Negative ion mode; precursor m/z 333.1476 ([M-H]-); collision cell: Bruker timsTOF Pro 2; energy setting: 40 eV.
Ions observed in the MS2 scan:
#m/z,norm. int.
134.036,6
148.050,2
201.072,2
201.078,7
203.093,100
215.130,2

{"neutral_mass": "334.1542", "candidate_formulas": "C18H18N6O (+2.0 ppm), C13H18F4N6 (+5.9 ppm), C13H26F3O4P (+8.4 ppm); 49 CHNOPSFCl formulas within 10 ppm", "formula": "C18H18N6O", "fragments": "203.093 C10H11N4O-; 201.078 C10H9N4O-; 134.036 C6H4N3O-", "smiles": "N#Cc1c[nH]c(C(=O)N2CCN(Cc3nc4ccccc4[nH]3)CC2)c1"}
